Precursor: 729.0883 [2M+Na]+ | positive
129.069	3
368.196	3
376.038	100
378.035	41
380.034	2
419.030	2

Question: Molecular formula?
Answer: C16H16ClNO4S
Question: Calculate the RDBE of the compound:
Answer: 9
Question: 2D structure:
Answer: O=C(c1cccc(Cl)c1)N(Cc1ccco1)C1CCS(=O)(=O)C1
Question: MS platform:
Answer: Bruker timsTOF Pro 2
Question: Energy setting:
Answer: stepped 20/40/60 eV
Question: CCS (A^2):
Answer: 257.1
